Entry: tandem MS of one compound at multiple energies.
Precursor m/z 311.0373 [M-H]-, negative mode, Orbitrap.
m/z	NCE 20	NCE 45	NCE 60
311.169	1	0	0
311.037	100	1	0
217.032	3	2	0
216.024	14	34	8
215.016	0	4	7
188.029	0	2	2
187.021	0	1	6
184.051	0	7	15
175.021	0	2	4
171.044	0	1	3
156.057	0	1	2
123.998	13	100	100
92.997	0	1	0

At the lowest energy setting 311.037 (C17H11O4S-) is the base peak; at the highest, 123.998 (C6H4OS-) is.
{"fragments": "216.024 C12H8O2S-; 123.998 C6H4OS-", "formula": "C17H12O4S", "smiles": "O=C(Oc1ccc(Sc2ccc(O)cc2)cc1)c1ccco1"}
